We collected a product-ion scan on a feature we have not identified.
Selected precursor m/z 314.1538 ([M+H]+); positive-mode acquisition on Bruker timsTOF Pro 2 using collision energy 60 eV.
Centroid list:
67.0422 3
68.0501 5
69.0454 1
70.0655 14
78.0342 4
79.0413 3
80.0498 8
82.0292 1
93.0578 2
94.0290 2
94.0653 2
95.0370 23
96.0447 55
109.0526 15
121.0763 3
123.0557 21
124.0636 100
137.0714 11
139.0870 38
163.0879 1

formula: C14H23N3O3S
smiles: CCCS(=O)(=O)N1CCC(Oc2cccnc2N(C)C)C1
name: N,N-dimethyl-3-{[1-(propane-1-sulfonyl)pyrrolidin-3-yl]oxy}pyridin-2-amine
